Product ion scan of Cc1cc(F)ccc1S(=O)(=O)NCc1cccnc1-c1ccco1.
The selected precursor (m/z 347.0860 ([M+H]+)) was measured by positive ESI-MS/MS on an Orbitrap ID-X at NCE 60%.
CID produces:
(103.054,8)
(109.044,3) C7H6F+
(118.065,6) C8H8N+
(128.049,2) C9H6N+
(130.065,100) C9H8N+
(145.076,47) C9H9N2+
(146.060,2) C9H8NO+
(157.076,37) C10H9N2+
(158.060,15) C10H8NO+
(173.071,5) C10H9N2O+
